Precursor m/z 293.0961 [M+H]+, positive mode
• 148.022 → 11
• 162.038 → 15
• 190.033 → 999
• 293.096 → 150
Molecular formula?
C14H16N2O3S
Groups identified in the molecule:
carboxylic acid, amide, benzene ring, thiazole
Compound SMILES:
O=C(O)CCCNC(=O)CCc1nc2ccccc2s1
Instrument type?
Bruker timsTOF Pro 2
CE:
20 eV
Collision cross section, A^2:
167.4
